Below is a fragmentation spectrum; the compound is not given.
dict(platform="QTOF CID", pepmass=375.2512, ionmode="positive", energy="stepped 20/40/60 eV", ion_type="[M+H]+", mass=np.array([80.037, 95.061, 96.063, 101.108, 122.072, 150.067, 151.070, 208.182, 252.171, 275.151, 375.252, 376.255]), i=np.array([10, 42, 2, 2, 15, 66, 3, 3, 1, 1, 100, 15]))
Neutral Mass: 374.2430
Formula: C19H30N6O2
Groups: amide; tertiary amine; aniline nitrogen; piperidine; piperazine
Smiles: CN1CCN(C(=O)CC2CCN(C(=O)c3cnc(N(C)C)cn3)CC2)CC1
